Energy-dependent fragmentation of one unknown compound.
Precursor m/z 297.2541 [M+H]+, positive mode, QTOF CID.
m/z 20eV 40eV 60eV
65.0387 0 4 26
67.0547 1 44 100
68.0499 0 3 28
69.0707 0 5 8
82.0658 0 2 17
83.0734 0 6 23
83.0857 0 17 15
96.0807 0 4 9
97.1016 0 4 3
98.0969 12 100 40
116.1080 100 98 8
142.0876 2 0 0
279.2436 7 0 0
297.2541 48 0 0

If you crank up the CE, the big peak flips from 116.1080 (C6H14NO+) to 67.0547 (C5H7+).
MS2 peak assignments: 116.1080 C6H14NO+, 98.0969 C6H12N+, 83.0857 C6H11+, 83.0734 C5H9N+, 82.0658 C5H8N+, 68.0499 C4H6N+, 67.0547 C5H7+, 65.0387 C5H5+
Which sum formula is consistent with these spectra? C17H32N2O2
Structural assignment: N(CC1(CC(C)C)CCCC1)C(=O)N(C)CC1CC(O)C1
